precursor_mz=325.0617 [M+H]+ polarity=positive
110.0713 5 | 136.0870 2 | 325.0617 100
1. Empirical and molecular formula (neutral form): C14H14Cl2N4O
2. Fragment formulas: 110.0713 C5H8N3+
3. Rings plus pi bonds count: 9
4. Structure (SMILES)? CC(C(=O)Nc1cc(Cl)ccc1Cl)N1CCn2ccnc21
5. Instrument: Orbitrap ID-X
6. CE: 20% (normalized)
